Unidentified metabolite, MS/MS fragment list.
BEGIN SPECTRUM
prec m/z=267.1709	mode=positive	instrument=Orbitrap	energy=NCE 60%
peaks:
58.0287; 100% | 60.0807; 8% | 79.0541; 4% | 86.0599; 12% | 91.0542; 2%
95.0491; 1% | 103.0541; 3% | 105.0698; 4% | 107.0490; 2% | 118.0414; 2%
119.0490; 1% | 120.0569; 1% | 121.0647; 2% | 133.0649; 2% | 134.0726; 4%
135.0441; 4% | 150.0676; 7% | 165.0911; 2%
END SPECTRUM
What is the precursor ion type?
[M+H]+
Assigned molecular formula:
C14H22N2O3
Structure, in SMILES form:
C(CNC(=O)N(C)CC)c1ccc(OC)c(OC)c1
